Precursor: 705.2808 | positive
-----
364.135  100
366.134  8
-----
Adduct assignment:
[2M+Na]+
If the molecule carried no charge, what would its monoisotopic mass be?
341.1449
Neutral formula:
C20H23NO2S
MS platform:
Bruker timsTOF Pro 2
CE:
40 eV
Collision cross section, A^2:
264.5
